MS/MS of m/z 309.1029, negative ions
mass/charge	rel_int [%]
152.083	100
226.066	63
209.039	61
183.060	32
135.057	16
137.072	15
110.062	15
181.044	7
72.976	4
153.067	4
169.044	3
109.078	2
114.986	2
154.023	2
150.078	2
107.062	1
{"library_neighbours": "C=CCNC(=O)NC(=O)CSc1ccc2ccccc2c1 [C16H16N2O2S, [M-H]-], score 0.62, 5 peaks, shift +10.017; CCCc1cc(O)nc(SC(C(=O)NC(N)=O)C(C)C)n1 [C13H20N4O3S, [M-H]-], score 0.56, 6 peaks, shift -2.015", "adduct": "[M-H]-", "formula": "C13H18N4O3S", "precursor_ion": "C13H17N4O3S-", "fragments": "226.066 C9H12N3O2S-, 209.039 C9H9N2O2S-, 183.060 C8H11N2OS-", "smiles": "C=CCNC(=O)NC(=O)CSc1nc(O)cc(CCC)n1", "name": "1-{2-[(4-hydroxy-6-propylpyrimidin-2-yl)sulfanyl]acetyl}-3-(prop-2-en-1-yl)urea", "instrument": "Bruker timsTOF Pro 2", "collision_energy": "20/40/60 eV combined", "ccs": "175.0"}
